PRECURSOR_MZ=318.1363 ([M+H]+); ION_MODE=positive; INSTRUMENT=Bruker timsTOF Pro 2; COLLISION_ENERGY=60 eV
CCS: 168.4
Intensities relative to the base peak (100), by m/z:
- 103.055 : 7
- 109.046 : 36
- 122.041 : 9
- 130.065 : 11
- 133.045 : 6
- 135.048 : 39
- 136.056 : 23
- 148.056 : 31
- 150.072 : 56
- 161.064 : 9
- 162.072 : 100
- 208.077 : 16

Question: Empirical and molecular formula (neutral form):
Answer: C15H16FN5O2
Question: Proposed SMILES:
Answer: O=C(O)C1Cc2cc(F)ccc2N(Cc2nnnn2C2CC2)C1
